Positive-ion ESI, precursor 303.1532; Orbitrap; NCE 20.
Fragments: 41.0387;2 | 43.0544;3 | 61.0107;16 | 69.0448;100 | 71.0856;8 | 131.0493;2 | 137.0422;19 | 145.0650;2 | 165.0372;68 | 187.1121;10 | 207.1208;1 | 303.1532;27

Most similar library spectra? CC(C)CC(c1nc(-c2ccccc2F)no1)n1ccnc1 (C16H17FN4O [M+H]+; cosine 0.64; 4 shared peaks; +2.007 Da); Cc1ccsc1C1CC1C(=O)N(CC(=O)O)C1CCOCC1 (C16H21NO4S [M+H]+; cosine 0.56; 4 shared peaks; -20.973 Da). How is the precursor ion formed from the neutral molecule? [M+H]+. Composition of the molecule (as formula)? C17H22N2OS. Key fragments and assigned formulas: 187.1121 C13H15O+; 165.0372 C9H9OS+; 137.0422 C8H9S+; 71.0856 C5H11+; 69.0448 C3H5N2+. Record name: Neticonazole. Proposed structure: CCCCCOc1ccccc1C(=CSC)n1ccnc1.
